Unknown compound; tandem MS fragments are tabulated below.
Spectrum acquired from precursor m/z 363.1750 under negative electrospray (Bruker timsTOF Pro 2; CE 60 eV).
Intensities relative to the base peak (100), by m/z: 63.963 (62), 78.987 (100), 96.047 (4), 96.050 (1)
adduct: [M-H]-
formula: C19H28N2O3S
smiles: Cc1ccc(CCC2CCN(C(=O)NC3CCS(=O)(=O)C3)CC2)cc1
name: N-(1,1-dioxo-1lambda6-thiolan-3-yl)-4-[2-(4-methylphenyl)ethyl]piperidine-1-carboxamide
